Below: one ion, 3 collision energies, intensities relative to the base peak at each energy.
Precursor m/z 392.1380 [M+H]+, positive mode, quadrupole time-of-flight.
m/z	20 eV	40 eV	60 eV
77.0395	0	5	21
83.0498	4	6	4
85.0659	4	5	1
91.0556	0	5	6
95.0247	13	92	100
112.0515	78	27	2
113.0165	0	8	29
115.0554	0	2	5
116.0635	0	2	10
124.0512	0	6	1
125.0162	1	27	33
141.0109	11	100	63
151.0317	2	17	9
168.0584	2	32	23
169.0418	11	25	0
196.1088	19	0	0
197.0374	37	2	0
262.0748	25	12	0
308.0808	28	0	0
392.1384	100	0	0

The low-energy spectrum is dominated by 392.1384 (C19H23ClN3O4+), the high-energy spectrum by 95.0247 (C4H3N2O+).
1. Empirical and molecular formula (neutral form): C19H22ClN3O4
2. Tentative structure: CCC(NC(=O)c1ccn(C2CCOCC2)n1)(C(=O)O)c1ccc(Cl)cc1
